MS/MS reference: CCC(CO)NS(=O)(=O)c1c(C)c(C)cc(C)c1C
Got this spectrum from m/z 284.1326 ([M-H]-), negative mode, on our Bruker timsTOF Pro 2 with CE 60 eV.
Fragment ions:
63.9626	1.000 (O2S-)
78.9740	0.777 (HNO2S-)
64.9704	0.262 (HO2S-)
149.0974	0.063
77.9646	0.037 (NO2S-)
212.0757	0.021 (C10H14NO2S-)
148.1148	0.020
